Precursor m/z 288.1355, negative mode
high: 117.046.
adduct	[M-H]-
neutral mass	289.1426
formula	C15H19N3O3
fragments	117.046 C7H5N2-
rdbe	8
smiles	O=C(NC(CO)CC1CCCO1)c1cc2cccnc2[nH]1
instrument	Bruker timsTOF Pro 2
collision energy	40 eV
ccs	182.4
